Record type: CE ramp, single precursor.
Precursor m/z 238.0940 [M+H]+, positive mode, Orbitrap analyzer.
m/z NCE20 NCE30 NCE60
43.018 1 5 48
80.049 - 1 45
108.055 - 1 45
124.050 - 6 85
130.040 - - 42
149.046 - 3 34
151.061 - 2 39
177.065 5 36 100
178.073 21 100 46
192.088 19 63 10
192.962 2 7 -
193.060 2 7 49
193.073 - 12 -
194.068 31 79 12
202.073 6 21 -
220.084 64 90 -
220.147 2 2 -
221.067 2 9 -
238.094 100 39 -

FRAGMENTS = 220.084 C9H10N5O2+; 202.073 C9H8N5O+; 194.068 C7H8N5O2+; 193.073 C8H9N4O2+; 192.088 C8H10N5O+; 178.073 C7H8N5O+; 151.061 C6H7N4O+; 149.046 C6H5N4O+
FORMULA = C9H11N5O3
SMILES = CC(O)C(O)c1cnc2[nH]c(N)nc(=O)c2n1
